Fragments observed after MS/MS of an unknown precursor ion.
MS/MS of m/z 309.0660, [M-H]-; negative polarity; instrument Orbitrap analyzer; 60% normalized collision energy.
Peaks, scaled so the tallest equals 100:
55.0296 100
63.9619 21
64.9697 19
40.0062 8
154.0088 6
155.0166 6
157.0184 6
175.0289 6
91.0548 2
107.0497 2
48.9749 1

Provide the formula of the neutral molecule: C12H14N4O4S
Which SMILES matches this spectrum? Cc1cc(S(=O)(=O)NCc2nncn2C)ccc1C(=O)O
